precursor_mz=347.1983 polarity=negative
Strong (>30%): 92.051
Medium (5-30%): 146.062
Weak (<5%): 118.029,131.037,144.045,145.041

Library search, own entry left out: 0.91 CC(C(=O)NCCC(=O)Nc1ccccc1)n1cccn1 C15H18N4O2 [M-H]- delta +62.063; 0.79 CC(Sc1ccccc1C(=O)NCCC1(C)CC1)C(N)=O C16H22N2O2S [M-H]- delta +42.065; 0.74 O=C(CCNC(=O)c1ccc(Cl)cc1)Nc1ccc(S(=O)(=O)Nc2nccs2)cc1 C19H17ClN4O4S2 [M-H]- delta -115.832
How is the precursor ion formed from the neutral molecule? [M-H]-
Which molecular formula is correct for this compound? C19H28N2O4
Top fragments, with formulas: 146.062 C9H8NO-, 144.045 C9H6NO-, 92.051 C6H6N-
What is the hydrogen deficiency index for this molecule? 7
Give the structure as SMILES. CCC(C)NC(=O)c1ccccc1NC(=O)C(C)OCC1CCCO1
Instrument: Bruker timsTOF Pro 2
Collision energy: 60 eV
Collision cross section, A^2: 188.1
